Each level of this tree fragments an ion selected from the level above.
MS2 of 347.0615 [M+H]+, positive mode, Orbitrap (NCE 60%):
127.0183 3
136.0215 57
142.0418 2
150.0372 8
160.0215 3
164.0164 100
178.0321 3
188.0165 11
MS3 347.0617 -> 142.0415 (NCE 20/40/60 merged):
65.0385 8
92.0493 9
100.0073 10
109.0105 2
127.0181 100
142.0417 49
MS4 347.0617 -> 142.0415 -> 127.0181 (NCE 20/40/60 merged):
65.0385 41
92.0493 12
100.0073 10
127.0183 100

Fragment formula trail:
C17H16ClN2O2S+ -(C10H7NO2S)-> C7H9ClN+ -(CH3)-> C6H6ClN+
{"formula": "C17H15ClN2O2S", "smiles": "CN(C(=O)CC1Sc2ccccc2NC1=O)c1ccc(Cl)cc1"}
